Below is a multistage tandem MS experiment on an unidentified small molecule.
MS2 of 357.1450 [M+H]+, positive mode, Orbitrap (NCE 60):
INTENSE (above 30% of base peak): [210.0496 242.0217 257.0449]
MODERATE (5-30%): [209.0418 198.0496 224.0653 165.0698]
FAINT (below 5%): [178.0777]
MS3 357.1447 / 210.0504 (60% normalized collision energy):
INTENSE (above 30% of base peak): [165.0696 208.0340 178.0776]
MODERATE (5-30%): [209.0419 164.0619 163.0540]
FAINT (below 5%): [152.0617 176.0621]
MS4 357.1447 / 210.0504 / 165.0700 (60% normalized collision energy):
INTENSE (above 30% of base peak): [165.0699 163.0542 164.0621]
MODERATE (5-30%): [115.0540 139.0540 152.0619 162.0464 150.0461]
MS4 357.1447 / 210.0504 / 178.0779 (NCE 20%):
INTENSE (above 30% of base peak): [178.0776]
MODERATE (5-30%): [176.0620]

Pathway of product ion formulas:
C20H25N2S2+, minus C6H15N2S gives C14H10S+, minus CHS gives C13H9+
C20H25N2S2+, minus C6H15N2S gives C14H10S+, minus S gives C14H10+
1. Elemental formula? C20H24N2S2
2. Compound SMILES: CSc1ccc2c(c1)C(N1CCN(C)CC1)Cc1ccccc1S2
3. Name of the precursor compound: methiothepin
